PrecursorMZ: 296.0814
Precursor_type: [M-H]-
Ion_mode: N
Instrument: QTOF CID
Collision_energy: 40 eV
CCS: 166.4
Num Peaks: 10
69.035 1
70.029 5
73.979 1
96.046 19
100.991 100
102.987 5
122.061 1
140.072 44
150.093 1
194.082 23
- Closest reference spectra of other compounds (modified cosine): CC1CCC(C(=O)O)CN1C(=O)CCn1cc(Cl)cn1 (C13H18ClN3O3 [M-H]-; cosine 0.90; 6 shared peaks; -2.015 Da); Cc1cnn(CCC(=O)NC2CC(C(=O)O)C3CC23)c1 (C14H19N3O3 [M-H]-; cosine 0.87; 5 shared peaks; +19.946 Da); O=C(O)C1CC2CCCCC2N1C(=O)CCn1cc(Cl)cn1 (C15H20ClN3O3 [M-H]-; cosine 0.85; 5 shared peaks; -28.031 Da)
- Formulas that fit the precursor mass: C13H16ClN3O3 (+2.2 ppm), C8H16ClF4N3O2 (+6.6 ppm), C7H14F2N7O2P (-9.4 ppm); 37 CHNOPSFCl formulas within 10 ppm
- What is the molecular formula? C13H16ClN3O3
- Which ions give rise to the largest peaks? 194.082 C10H12NO3-; 140.072 C7H10NO2-; 100.991 C3H2ClN2-
- Putative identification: 7-[3-(4-chloro-1H-pyrazol-1-yl)propanoyl]-7-azabicyclo[2.2.1]heptane-2-carboxylic acid
- Give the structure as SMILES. O=C(O)C1CC2CCC1N2C(=O)CCn1cc(Cl)cn1
